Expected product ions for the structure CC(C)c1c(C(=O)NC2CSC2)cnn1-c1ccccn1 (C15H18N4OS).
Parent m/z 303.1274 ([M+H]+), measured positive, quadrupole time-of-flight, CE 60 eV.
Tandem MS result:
Major (>30%): 78.034 [C5H4N+]
Moderate (5-30%): 170.072 [C10H8N3+],117.058,73.011 [C3H5S+],146.074,145.076,198.067 [C11H8N3O+],171.077,142.065,145.040 [C8H5N2O+],105.045 [C6H5N2+]
CCS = 176.2
